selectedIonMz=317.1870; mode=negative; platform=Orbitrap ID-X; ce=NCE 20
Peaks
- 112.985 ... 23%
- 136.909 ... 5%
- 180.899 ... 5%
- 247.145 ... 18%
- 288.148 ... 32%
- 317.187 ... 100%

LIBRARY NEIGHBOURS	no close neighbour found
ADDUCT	[M-H]-
FORMULA	C18H26N2O3
FRAGMENTS	288.148 C16H20N2O3-, 247.145 C14H19N2O2-
SMILES	CCCC(=O)N1CCC(C(=O)Nc2ccc(OCC)cc2)CC1
